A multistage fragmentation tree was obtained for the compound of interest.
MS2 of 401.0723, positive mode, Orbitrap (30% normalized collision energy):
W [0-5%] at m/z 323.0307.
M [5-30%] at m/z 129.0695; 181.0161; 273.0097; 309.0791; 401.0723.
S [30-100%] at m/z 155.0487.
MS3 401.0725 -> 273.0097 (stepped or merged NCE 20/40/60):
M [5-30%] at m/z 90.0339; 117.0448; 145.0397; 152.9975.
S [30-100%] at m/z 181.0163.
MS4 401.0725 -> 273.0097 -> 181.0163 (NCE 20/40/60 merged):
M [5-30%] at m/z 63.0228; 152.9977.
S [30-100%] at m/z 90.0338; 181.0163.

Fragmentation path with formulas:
C20H18ClN2O3S+ -(C10H8)-> C10H10ClN2O3S+ -(C2H4O2S)-> C8H6ClN2O+
Adduct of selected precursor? [M+H]+. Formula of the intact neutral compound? C20H17ClN2O3S. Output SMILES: O=C(Nc1ccc(Cl)c(N2CCCS2(=O)=O)c1)c1cccc2ccccc12.
